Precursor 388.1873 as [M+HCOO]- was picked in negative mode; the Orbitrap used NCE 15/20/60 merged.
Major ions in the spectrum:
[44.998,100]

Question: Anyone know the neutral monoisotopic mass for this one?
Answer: 343.1896
Question: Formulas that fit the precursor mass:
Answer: C19H25N3O3 (-1.4 ppm), C11H27ClFN7O2 (-2.3 ppm), C14H25F4N3O2 (+2.4 ppm), C12H22FN9O2 (+3.1 ppm), C16H26FN3O4 (-4.8 ppm); 20 CHNOPSFCl formulas within 5 ppm
Question: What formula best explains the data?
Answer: C19H25N3O3
Question: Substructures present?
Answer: amide; lactam; benzene ring; piperazine
Question: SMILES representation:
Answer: Cc1ccc(CN2CC(C(=O)N3CCNC(=O)C3(C)C)CC2=O)cc1
